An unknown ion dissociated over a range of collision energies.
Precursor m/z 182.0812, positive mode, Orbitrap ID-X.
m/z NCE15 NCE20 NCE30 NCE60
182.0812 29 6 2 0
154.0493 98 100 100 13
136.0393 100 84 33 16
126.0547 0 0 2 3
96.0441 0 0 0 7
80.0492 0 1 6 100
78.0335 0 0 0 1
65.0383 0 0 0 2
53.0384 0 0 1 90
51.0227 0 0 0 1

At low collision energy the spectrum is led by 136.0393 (C7H6NO2+); at high energy, 80.0492 (C5H6N+) takes over.
Adduct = [M+H]+
Fragments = 154.0493 C7H8NO3+, 136.0393 C7H6NO2+, 80.0492 C5H6N+
Formula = C9H11NO3
Name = 2-ethoxy-4-methylpyridine-3-carboxylic acid
Smiles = Cc1ccnc(OCC)c1C(=O)O
